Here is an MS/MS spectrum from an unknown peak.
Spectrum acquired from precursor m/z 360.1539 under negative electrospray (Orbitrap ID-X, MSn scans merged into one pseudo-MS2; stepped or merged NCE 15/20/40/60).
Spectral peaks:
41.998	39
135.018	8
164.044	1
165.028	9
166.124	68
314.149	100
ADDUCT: [M+HCOO]-
FORMULA: C15H20F3N3O
SMILES: C1(C2CC2C(=O)NCc2ncc(C(F)(F)F)[nH]2)CCCCC1
